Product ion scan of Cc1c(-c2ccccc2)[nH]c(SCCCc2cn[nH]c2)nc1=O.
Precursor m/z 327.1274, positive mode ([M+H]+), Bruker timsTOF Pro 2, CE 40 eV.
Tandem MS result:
mz: [81.044, 117.069, 219.060]
intensity: [1000, 787, 558]
CCS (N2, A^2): 248.8
